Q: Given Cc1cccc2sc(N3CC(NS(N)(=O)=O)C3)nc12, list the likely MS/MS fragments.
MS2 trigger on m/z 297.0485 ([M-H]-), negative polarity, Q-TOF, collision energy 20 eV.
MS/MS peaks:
m/z 64.971 3 | 77.966 39 | 78.974 2 | 79.981 18 | 91.981 6 | 94.993 4 | 121.008 13 | 133.008 42 | 148.023 5 | 163.034 75 | 177.049 12 | 190.045 3 | 203.052 5 | 204.061 82 | 218.076 100 | 231.071 2 | 233.087 32 | 282.025 12 | 297.049 86
Collision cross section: 171.6
